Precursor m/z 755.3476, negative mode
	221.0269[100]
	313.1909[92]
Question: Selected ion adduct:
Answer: [M-H]-
Question: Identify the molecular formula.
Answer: C42H52N4O7S
Question: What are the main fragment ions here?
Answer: 221.0269 C11H9O3S-
Question: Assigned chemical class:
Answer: Peptidomimetics / Hybrid peptides
Question: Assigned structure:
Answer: C(C)(C)N(C)C(=O)C(Cc1ccc(CN2C(C)CCCC2C)cc1)NC(=O)CC(NS(=O)(=O)c1ccc2cc(OC)ccc2c1)c1ccc2c(c1)OCO2
Question: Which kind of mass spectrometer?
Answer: Orbitrap ID-X
Question: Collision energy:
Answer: NCE 30%
